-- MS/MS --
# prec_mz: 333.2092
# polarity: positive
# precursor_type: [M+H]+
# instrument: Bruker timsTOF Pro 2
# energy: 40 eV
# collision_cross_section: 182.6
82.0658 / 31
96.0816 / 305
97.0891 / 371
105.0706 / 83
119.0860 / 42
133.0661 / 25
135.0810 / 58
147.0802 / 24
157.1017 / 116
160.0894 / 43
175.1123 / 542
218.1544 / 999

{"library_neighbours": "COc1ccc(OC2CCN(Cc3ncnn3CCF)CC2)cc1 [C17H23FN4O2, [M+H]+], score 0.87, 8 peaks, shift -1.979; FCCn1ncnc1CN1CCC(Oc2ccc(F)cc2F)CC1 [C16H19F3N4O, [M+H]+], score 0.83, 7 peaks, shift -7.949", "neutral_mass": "332.2012", "candidate_formulas": "C20H29ClN2 (0.0 ppm), C18H25FN4O (+2.1 ppm), C8H26F2N10S (-3.4 ppm); 21 CHNOPSFCl formulas within 10 ppm", "formula": "C18H25FN4O", "rdbe": "8", "smiles": "Cc1cccc(C)c1OC1CCN(Cc2ncnn2CCF)CC1"}
